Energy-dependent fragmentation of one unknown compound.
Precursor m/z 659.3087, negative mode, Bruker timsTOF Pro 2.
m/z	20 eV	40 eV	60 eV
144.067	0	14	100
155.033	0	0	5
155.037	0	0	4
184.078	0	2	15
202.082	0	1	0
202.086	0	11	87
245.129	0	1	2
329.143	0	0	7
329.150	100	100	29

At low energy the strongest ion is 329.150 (C18H21N2O4-), but at high energy 144.067 (C6H10NO3-) outgrows it.
Which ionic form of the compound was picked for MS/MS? [2M-H]-
Write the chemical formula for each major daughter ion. 329.150 C18H21N2O4-; 184.078 C12H10NO-; 144.067 C6H10NO3-
What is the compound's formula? C18H22N2O4
Putative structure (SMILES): CCn1cc(CC(=O)N2CCOC(CC(=O)O)C2)c2ccccc21
